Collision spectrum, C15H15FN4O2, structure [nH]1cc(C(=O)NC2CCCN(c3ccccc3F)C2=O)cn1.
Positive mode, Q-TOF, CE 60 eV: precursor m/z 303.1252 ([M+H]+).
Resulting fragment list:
mz,intensity,formula
70.0668,4,C4H8N+
95.0254,100,
102.0345,3,
122.0408,55,C7H5FN+
124.0565,4,C7H7FN+
135.0480,2,C8H6FN+
136.0571,3,C8H7FN+
148.0565,4,C9H7FN+
149.0641,4,C9H8FN+
162.0726,5,C10H9FN+
164.0878,58,C10H11FN+
191.0983,5,C11H12FN2+
CCS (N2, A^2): 169.1
